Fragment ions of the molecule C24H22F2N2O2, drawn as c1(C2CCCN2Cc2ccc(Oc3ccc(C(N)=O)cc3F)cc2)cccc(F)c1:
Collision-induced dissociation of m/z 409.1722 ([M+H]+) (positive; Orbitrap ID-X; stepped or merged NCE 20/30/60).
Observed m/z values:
153.070 3
173.076 8 C12H10F+
199.055 2 C13H8FO+
244.077 100 C14H11FNO2+
409.172 3 C24H23F2N2O2+
